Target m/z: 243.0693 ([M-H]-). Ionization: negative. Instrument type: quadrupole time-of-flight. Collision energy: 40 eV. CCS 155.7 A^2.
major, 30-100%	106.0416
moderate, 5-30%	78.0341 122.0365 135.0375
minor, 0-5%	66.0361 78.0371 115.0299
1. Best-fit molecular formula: C12H9FN4O
2. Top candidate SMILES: Cc1cc(-c2nc(-c3ccccc3F)no2)[nH]n1
3. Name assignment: 3-(2-fluorophenyl)-5-(3-methyl-1H-pyrazol-5-yl)-1,2,4-oxadiazole
